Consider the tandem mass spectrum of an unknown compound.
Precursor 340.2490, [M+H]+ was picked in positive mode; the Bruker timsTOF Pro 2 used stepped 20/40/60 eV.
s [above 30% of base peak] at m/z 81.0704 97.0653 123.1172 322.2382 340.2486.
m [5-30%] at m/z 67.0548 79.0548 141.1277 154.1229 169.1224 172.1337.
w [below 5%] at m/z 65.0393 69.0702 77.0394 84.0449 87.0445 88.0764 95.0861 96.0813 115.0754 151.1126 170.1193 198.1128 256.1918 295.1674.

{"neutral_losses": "H2O (water) to 322.2382", "formula": "C19H33NO4", "smiles": "CC1CN(C(=O)C(C)(C)C2CCC(O)CC2)CC2(CCCOC2)O1"}
